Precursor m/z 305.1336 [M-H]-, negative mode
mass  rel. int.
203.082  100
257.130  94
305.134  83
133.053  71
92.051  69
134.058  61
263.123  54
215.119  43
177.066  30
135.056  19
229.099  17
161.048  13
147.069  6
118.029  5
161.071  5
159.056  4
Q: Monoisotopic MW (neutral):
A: 306.1402
Q: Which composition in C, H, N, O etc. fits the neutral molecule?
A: C16H22N2O2S
Q: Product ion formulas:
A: 257.130 C15H17N2O2-; 203.082 C11H11N2O2-; 133.053 C8H7NO-
Q: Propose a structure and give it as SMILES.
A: S(C)C1CCCC(NC(=O)c2ccc(NC(C)=O)cc2)C1
Q: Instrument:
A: Bruker timsTOF Pro 2
Q: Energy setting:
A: 40 eV
Q: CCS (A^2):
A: 186.1
